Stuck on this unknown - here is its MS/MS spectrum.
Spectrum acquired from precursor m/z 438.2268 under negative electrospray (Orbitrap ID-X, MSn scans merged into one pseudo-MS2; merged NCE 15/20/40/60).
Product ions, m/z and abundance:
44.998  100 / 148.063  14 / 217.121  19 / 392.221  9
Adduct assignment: [M+HCOO]-. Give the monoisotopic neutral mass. 393.2277. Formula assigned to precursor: C22H28N7O3-. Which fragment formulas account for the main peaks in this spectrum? 392.221 C21H26N7O-, 217.121 C10H13N6-, 148.063 C6H6N5-. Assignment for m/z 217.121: C10H13N6-. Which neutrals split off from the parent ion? CH2O2 (formic acid from the adduct) to 392.221. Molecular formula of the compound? C21H27N7O. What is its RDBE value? 12. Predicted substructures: urea; benzene ring; piperazine; pyrazole; pyrimidine. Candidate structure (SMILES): Cc1cc(C)cc(C(C)NC(=O)N2CCN(c3ncnc4c3cnn4C)CC2)c1.
